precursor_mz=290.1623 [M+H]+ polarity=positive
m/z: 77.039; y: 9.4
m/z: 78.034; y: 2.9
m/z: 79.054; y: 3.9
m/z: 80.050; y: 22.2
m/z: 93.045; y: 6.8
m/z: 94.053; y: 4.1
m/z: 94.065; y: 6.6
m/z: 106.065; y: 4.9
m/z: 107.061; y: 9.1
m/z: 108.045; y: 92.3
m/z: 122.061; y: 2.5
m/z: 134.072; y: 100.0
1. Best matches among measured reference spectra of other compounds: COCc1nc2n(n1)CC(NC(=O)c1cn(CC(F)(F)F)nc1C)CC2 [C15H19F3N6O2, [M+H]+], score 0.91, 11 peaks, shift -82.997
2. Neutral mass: 289.1539
3. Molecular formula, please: C14H19N5O2
4. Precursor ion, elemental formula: C14H20N5O2+
5. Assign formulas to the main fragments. 134.072 C7H8N3+, 108.045 C6H6NO+, 80.050 C5H6N+
6. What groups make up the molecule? amide, methoxy
7. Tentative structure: COCc1nc2n(n1)CC(NC(=O)c1ccn(C)c1)CC2
8. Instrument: Bruker timsTOF Pro 2
9. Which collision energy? 60 eV
